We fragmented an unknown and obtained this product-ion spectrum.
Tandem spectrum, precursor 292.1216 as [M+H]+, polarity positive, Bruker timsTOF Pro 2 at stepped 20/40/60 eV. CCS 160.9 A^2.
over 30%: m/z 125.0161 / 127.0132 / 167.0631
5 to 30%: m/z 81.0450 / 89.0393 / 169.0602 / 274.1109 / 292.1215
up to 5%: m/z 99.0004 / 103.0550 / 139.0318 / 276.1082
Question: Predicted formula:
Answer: C15H18ClN3O
Question: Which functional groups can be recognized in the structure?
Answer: amide, benzene ring, pyrazole, aryl chloride
Question: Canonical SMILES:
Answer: CC(C)(Cc1cccc(Cl)c1)C(=O)NCc1cc[nH]n1
